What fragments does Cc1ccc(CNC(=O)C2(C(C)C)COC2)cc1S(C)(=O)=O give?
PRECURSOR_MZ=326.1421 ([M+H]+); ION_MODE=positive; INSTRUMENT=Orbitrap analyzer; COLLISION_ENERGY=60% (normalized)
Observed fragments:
big peaks (30-100%) at m/z 103.054; 104.062; 183.048.
mid-size peaks (5-30%) at m/z 69.070; 91.054; 92.062; 95.049; 120.057.
